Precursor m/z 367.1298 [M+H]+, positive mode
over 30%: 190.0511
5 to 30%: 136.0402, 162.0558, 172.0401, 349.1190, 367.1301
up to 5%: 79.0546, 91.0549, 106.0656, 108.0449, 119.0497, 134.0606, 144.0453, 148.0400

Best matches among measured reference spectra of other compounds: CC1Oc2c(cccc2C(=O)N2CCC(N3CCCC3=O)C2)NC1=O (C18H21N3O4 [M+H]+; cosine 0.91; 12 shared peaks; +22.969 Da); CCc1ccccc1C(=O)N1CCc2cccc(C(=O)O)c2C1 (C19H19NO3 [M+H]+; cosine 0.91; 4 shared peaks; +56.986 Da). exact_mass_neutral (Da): 366.1216. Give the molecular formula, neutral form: C20H18N2O5. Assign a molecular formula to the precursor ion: C20H19N2O5+. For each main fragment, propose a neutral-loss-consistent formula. 349.1190 C20H17N2O4+; 190.0511 C10H8NO3+; 172.0401 C10H6NO2+; 162.0558 C9H8NO2+; 136.0402 C7H6NO2+; 119.0497 C8H7O+. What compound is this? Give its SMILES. c12cccc(C(=O)O)c1CN(C(=O)c1cccc3c1OC(C)C(=O)N3)CC2. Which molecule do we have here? 2-(2-methyl-3-oxo-3,4-dihydro-2H-1,4-benzoxazine-8-carbonyl)-1,2,3,4-tetrahydroisoquinoline-8-carboxylic acid. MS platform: Bruker timsTOF Pro 2. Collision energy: 20/40/60 eV combined. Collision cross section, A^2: 182.0.
